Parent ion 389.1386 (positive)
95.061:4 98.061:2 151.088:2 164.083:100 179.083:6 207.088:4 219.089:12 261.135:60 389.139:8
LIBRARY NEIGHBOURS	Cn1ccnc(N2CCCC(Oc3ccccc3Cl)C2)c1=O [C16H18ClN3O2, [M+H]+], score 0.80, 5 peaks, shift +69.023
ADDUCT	[M+H]+
NEUTRAL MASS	388.1302
FORMULA	C19H21ClN4O3
FRAGMENTS	261.135 C13H17N4O2+, 207.088 C9H11N4O2+, 164.083 C8H10N3O+
NAME	N-[2-(2-chlorophenoxy)butyl]-5-[(4-methyl-1H-pyrazol-1-yl)methyl]-1,2-oxazole-3-carboxamide
SMILES	CCC(CNC(=O)c1cc(Cn2cc(C)cn2)on1)Oc1ccccc1Cl
INSTRUMENT	Bruker timsTOF Pro 2
COLLISION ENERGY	20 eV
CCS	196.4
